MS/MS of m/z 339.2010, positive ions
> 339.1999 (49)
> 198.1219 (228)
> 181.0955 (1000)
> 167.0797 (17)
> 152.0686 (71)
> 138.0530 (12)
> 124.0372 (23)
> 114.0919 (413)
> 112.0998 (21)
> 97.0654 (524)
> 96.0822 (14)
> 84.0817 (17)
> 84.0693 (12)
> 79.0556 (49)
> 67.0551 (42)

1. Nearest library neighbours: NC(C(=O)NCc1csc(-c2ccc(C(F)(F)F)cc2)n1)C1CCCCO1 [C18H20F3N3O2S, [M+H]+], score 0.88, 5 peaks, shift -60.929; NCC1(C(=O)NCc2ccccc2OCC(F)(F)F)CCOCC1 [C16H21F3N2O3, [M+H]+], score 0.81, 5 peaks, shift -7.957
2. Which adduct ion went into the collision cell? [M+H]+
3. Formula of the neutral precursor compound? C14H25F3N4O2
4. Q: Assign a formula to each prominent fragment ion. 198.1219 C7H15F3N3+; 181.0955 C7H12F3N2+; 152.0686 C6H9F3N+; 114.0919 C6H12NO+; 97.0654 C6H9O+; 67.0551 C5H7+
5. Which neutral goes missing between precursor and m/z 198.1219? C7H11NO2
6. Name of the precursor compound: 2-amino-2-(oxan-4-yl)-N-[3,3,3-trifluoro-2-(piperazin-1-yl)propyl]acetamide
7. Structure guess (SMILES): O=C(NCC(N1CCNCC1)C(F)(F)F)C(N)C1CCOCC1
8. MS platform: Bruker timsTOF Pro 2
9. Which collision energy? 40 eV
10. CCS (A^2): 169.9
